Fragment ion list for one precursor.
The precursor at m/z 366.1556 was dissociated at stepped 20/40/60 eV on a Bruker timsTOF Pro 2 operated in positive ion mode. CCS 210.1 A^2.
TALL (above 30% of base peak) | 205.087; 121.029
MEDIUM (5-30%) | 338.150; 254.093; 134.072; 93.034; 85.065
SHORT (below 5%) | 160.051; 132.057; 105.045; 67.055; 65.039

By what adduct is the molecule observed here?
[M+H]+
Which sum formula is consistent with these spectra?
C19H19N5O3
Structure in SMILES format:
O=C(Nc1ccc(-n2cnnn2)cc1)c1ccc(OCC2CCCO2)cc1
Proposed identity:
4-[(oxolan-2-yl)methoxy]-N-[4-(1H-1,2,3,4-tetrazol-1-yl)phenyl]benzamide
